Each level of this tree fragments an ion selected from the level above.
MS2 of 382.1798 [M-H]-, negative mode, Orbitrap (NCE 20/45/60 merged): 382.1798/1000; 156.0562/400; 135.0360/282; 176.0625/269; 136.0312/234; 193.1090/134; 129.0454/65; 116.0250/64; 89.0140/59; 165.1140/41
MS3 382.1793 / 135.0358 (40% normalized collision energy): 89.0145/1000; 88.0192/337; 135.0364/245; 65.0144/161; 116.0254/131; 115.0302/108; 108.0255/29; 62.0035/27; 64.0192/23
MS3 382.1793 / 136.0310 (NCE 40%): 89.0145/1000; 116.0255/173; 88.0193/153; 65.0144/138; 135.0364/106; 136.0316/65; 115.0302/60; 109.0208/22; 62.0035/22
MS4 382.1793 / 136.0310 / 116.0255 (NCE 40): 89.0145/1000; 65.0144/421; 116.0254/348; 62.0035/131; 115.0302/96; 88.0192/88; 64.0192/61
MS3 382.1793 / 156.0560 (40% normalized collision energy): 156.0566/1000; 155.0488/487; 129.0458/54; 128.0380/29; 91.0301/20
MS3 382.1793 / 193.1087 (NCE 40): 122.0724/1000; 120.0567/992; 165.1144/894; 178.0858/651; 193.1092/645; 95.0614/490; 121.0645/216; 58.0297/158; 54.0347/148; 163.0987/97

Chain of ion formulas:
C19H21FN7O-, minus C12H17N5O gives C7H4FN2-
C19H21FN7O-, minus C13H18N4O gives C6H3FN3-, minus FH gives C6H2N3-
C19H21FN7O-, minus C10H15FN4O gives C9H6N3-
C19H21FN7O-, minus C10H8FN3 gives C9H13N4O-
FORMULA	C19H22FN7O
SMILES	Cc1nc(C(=O)N(C)C)nc(N2CCC(Nc3ncc(C#N)cc3F)C2)c1C
